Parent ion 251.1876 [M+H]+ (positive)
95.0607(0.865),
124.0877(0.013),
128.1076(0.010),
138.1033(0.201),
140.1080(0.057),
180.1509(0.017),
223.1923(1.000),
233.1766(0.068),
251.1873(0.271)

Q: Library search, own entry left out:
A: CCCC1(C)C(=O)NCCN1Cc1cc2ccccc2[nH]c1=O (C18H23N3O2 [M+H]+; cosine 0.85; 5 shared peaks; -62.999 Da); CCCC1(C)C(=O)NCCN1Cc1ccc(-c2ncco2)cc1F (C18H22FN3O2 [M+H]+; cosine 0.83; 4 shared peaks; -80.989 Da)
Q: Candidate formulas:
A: C11H27N2O2P (-2.8 ppm), C13H22N4O (+3.8 ppm), C12H26O5 (+9.2 ppm); 6 CHNOPSFCl formulas within 10 ppm
Q: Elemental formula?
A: C13H22N4O
Q: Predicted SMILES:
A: CCCC1(C)C(=O)NCCN1Cc1ccn(C)n1
Q: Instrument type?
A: Bruker timsTOF Pro 2
Q: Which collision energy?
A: 20 eV
Q: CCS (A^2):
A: 156.9
